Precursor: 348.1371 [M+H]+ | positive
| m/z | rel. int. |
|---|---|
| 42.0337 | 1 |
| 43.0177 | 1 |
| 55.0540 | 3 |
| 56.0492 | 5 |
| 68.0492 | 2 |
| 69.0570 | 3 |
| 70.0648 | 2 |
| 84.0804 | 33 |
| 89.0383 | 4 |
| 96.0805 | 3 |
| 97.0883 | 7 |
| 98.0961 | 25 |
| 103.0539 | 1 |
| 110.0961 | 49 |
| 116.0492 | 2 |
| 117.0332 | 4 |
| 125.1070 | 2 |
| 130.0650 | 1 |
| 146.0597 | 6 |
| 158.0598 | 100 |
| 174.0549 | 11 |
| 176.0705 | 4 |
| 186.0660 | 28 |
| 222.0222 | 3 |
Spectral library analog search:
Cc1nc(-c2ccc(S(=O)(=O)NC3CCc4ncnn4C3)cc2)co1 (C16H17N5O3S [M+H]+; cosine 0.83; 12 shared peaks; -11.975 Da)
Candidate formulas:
C18H14FN7 (+1.0 ppm), C17H21N3O3S (-1.6 ppm), C15H15F2N7O (-2.3 ppm); 37 CHNOPSFCl formulas within 5 ppm
Which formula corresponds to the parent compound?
C17H21N3O3S
Which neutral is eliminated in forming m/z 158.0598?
C7H14N2O2S
Which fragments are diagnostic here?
70.0648 = pyrrolinium (proline/pyrrolidine immonium)
Q: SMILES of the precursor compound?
Cc1nc(-c2ccc(S(=O)(=O)N3CC(N4CCCC4)C3)cc2)co1
Instrument:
Orbitrap ID-X
Collision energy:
NCE 60%
